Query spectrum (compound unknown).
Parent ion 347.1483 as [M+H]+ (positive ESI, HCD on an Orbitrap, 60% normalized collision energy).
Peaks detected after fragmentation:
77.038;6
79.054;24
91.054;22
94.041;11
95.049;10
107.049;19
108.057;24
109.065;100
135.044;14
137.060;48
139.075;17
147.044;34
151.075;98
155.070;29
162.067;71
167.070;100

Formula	C19H22O6
Smiles	COc1cc(OC)c2c(c1)OC(c1ccc(OC)c(OC)c1)C(O)C2
Name	Catechin tetramethylether
